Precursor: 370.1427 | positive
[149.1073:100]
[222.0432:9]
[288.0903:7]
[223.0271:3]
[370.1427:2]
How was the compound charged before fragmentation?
[M+H]+
Which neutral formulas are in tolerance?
C19H20ClN5O (-0.6 ppm), C18H24ClNO5 (+3.0 ppm), C16H20FN3O6 (+4.9 ppm); 43 CHNOPSFCl formulas within 5 ppm
Molecular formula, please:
C19H20ClN5O
Which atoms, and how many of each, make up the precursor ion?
C19H21ClN5O+
Can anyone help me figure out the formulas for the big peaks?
288.0903 C15H15ClN3O+, 222.0432 C10H9ClN3O+, 149.1073 C9H13N2+
In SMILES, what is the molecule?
Cn1cc(C2CCCCN2C(=O)c2cn(-c3cccc(Cl)c3)cn2)cn1
MS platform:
Orbitrap ID-X
CE:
NCE 15%
